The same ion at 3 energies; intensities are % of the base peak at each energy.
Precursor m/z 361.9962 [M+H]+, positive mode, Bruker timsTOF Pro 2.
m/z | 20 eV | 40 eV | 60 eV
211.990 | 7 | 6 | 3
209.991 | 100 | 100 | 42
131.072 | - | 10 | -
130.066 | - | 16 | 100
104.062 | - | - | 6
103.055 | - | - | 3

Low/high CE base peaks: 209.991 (C9H9BrN+) / 130.066 (C9H8N+).
Q: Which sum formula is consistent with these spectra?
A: C15H12BrN3OS
Q: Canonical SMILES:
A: Brc1ccc2c(c1)N(Cc1nnc(-c3cccs3)o1)CC2
